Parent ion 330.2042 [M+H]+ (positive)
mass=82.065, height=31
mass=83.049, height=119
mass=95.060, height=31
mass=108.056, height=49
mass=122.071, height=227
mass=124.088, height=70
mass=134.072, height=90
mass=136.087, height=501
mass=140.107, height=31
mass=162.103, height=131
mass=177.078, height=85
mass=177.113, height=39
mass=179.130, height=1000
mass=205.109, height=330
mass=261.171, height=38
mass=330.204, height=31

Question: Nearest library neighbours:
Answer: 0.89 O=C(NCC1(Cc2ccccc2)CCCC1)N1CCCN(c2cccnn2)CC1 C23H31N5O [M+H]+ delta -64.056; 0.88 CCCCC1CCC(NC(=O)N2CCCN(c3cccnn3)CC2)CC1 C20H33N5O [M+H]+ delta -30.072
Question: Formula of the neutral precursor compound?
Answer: C16H23N7O
Question: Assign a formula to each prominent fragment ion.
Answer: 205.109 C10H13N4O+, 179.130 C9H15N4+, 177.078 C8H9N4O+, 162.103 C9H12N3+, 136.087 C7H10N3+, 134.072 C7H8N3+, 122.071 C6H8N3+, 83.049 C5H7O+
Question: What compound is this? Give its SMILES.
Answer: N1(c2cccnn2)CCCN(C(=O)C(C(C)C)n2cncn2)CC1
Question: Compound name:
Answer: 3-methyl-1-[4-(pyridazin-3-yl)-1,4-diazepan-1-yl]-2-(1H-1,2,4-triazol-1-yl)butan-1-one
Question: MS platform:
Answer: Bruker timsTOF Pro 2
Question: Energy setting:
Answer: 40 eV
Question: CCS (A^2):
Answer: 168.2
